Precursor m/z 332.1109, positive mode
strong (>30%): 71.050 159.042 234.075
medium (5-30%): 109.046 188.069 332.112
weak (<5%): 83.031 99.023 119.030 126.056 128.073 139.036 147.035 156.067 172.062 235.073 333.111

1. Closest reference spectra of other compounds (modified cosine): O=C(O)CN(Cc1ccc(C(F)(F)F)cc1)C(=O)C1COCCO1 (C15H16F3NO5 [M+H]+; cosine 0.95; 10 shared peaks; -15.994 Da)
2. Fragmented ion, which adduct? [M+H]+
3. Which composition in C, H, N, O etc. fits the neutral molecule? C15H16F3NO4
4. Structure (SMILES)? C(=O)(C1CCCO1)N(CC(=O)O)Cc1ccc(C(F)(F)F)cc1
5. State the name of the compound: 2-[1-(oxolan-2-yl)-N-{[4-(trifluoromethyl)phenyl]methyl}formamido]acetic acid
6. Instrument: Bruker timsTOF Pro 2
7. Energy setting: 20/40/60 eV combined
8. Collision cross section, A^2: 172.5
